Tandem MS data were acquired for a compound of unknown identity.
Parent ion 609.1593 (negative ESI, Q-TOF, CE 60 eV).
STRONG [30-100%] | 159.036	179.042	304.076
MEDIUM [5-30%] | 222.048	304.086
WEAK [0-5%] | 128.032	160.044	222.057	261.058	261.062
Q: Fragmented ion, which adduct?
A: [2M-H]-
Q: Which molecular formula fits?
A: C12H9F2N7O
Q: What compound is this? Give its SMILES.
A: O=C(NCc1nnn[nH]1)c1ccn(-c2ccc(F)cc2F)n1
Q: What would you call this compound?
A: 1-(2,4-difluorophenyl)-N-[(1H-1,2,3,4-tetrazol-5-yl)methyl]-1H-pyrazole-3-carboxamide
